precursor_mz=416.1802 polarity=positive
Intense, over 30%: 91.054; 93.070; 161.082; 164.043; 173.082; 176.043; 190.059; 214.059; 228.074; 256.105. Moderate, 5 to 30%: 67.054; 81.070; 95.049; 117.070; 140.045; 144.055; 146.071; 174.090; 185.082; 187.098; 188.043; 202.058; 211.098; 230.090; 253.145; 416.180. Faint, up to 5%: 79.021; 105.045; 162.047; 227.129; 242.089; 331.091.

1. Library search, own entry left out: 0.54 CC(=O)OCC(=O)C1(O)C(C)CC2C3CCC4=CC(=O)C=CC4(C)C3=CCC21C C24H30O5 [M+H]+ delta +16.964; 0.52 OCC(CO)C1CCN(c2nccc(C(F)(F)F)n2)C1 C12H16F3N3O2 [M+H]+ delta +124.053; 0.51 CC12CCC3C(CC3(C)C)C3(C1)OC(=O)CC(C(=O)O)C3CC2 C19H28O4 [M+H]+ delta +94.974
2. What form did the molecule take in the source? [M+H]+
3. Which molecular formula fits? C20H20F3N7
4. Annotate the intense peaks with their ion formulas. 256.105 C12H13F3N3+; 190.059 C7H7F3N3+; 173.082 C9H9N4+; 164.043 C5H5F3N3+; 93.070 C7H9+
5. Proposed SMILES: c1(C(F)(F)F)ccnc(N2C(C)CC3CN(c4nc(C)nc5cnccc45)CC32)n1
6. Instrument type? Orbitrap ID-X
7. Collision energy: NCE 60
